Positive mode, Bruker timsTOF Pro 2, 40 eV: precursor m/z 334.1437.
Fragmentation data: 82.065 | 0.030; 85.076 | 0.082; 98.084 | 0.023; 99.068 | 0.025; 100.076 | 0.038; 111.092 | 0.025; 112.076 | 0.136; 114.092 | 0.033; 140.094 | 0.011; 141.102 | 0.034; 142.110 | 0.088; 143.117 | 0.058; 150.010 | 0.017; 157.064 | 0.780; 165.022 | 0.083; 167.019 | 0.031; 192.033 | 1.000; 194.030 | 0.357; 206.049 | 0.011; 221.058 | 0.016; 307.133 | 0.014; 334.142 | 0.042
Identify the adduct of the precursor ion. [M+H]+. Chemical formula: C16H20ClN5O. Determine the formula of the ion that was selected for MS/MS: C16H21ClN5O+. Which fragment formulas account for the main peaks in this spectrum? 192.033 C9H7ClN3+; 143.117 C7H15N2O+; 112.076 C6H10NO+; 100.076 C5H10NO+; 85.076 C4H9N2+. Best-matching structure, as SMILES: C1C2C(CN1Cc1ccc(Cl)cc1-n1cncn1)OCCN2C. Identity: 1-(2-{[(4aS,7aR)-4-methyl-octahydropyrrolo[3,4-b][1,4]oxazin-6-yl]methyl}-5-chlorophenyl)-1H-1,2,4-triazole.
